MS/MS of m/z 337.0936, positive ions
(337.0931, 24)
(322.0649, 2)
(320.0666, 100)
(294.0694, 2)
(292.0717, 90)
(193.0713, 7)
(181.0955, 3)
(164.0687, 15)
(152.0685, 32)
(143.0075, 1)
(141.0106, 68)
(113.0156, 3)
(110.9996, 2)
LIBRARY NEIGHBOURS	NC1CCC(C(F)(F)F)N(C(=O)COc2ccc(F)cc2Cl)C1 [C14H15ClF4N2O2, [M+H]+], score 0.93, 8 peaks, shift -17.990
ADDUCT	[M+H]+
FORMULA	C14H16ClF3N2O2
PRECURSOR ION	C14H17ClF3N2O2+
FRAGMENTS	320.0666 C14H14ClF3NO2+, 292.0717 C13H14ClF3NO+, 181.0955 C7H12F3N2+, 164.0687 C7H9F3N+, 152.0685 C6H9F3N+, 141.0106 C7H6ClO+
NEUTRAL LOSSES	H3N (ammonia) to 320.0666, CH3NO (formamide (or NH3 + CO)) to 292.0717
SMILES	NC1CCC(C(F)(F)F)N(C(=O)COc2ccc(Cl)cc2)C1
INSTRUMENT	Bruker timsTOF Pro 2
COLLISION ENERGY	20 eV
CCS	168.2
